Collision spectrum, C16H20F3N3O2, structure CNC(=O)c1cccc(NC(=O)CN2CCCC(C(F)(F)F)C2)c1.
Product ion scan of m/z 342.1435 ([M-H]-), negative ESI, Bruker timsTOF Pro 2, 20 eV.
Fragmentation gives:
strong (>30%): 322.1373 342.1437
medium (5-30%): 175.0520 282.1252 302.1317
weak (<5%): 149.0728
